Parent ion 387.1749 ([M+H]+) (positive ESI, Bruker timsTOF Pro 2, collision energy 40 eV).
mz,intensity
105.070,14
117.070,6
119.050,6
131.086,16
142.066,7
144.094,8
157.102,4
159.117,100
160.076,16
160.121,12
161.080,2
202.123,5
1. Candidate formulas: C20H31ClO3S (-1.6 ppm), C21H26N2O3S (+3.1 ppm), C21H29ClF2S (+7.7 ppm), C15H31ClN2O5S (+8.8 ppm); 99 CHNOPSFCl formulas within 10 ppm
2. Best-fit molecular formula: C21H26N2O3S
3. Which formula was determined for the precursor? C21H27N2O3S+
4. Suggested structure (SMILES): c1(S(C)(=O)=O)ccccc1CNC(=O)N1CC(c2ccc(C)cc2)CC1C
